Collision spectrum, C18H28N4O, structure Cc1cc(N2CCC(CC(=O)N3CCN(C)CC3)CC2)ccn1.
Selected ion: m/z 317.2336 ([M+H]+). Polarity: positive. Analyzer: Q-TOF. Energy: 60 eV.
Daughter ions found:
- BIG PEAKS: 93.0584 [C6H7N+] 101.1084 [C5H13N2+] 121.0768 [C7H9N2+] 122.0843 [C7H10N2+] 173.1079 [C11H13N2+] 217.1341 [C13H17N2O+]
- MID-SIZE PEAKS: 94.0658 [C6H8N+] 108.0696 [C6H8N2+] 110.0608 [C6H8NO+] 119.0616 [C7H7N2+] 135.0927 [C8H11N2+] 147.0924 [C9H11N2+] 161.1078 [C10H13N2+] 171.0929 [C11H11N2+] 175.1237 [C11H15N2+] 189.1396 [C12H17N2+]
